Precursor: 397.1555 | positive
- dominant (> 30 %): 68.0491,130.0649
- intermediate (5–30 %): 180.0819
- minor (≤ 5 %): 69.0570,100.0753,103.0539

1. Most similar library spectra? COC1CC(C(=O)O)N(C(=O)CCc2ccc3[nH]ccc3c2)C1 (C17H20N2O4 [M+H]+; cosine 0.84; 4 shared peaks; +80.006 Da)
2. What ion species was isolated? [M+H]+
3. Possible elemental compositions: C22H21FN2O4 (-0.8 ppm), C15H26F2N4O2S2 (+4.3 ppm), C9H27Cl2FN10S (-5.0 ppm); 69 CHNOPSFCl formulas within 5 ppm
4. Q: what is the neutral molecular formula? C22H21FN2O4
5. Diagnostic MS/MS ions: 130.0649 = indolylmethyl (quinolinium)
6. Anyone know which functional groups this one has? ester, amide, methoxy, benzene ring, indole, pyrrolidine, aryl fluoride
7. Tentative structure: COC(=O)C1CC(Oc2ccccc2F)CN1C(=O)Cc1c[nH]c2ccccc12
8. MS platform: Orbitrap ID-X
9. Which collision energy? NCE 60
